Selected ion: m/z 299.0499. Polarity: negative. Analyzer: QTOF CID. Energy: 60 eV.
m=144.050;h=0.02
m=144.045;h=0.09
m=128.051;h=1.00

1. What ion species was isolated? [M-H]-
2. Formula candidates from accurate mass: C15H12N2O3S (+1.0 ppm), C9H18Cl2N4OS (-2.2 ppm), C7H17ClN6OS2 (-7.3 ppm), C8H12F3N4O3P (-9.1 ppm), C11H14ClN4O2P (+9.6 ppm); 64 CHNOPSFCl formulas within 10 ppm
3. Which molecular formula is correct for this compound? C15H12N2O3S
4. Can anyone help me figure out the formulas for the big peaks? 128.051 C9H6N-
5. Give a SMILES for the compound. Oc1ccccc1NS(=O)(=O)c1cccc2ncccc12
